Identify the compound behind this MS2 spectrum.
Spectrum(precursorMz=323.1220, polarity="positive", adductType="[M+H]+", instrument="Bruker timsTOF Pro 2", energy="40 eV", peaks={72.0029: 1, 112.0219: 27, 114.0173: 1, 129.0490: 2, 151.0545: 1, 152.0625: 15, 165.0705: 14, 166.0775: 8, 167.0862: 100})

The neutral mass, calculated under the [M+H]+ assumption, is 323.1220 - 1.0073 = 322.1147 Da.
Only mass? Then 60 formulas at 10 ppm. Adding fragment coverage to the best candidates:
C19H18N2OS +2.3 ppm, 99%
C9H19FN8S2 -3.4 ppm, 100%
C9H16F2N8OS +3.5 ppm, 100%
C11H22N4O3S2 +4.3 ppm, 100%
NOTE: C19H18N2OS and C9H19FN8S2 tie on coverage -> reporting C19H18N2OS (+2.3 ppm, RDBE 12)
Reading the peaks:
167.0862 C13H11+, loss of C6H8N2OS
166.0775 C13H10+, loss of C6H9N2OS
165.0705 C13H9+, loss of C6H10N2OS
112.0219 C5H6NS+, loss of C14H13NO
Candidate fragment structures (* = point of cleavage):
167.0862 *C(c1ccccc1)c1ccccc1
166.0775 *C(c1ccccc1)c1ccccc1
165.0705 *C(c1ccccc1)c1ccccc1
112.0219 *Cc1nc(C)cs1
Hence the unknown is n1c(C)csc1CNC(=O)C(c1ccccc1)c1ccccc1, corresponding to C19H18N2OS.
